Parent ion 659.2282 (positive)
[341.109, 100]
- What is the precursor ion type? [2M+Na]+
- What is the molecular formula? C14H17F3N2O3
- Rings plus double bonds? 6
- Instrument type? Bruker timsTOF Pro 2
- Collision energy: stepped 20/40/60 eV
- CCS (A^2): 243.1
